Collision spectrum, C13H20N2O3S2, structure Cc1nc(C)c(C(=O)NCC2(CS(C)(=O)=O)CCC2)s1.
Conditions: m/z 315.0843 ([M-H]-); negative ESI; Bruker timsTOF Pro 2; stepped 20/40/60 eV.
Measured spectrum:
ms2 = [(315.0847, 100, "C13H19N2O3S2-"), (70.9968, 95, "C3H3S-"), (112.0229, 60, "C5H6NS-"), (202.0538, 35, "C8H12NO3S-"), (78.9860, 28, "CH3O2S-"), (63.9637, 7, "O2S-")]
CCS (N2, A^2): 173.6
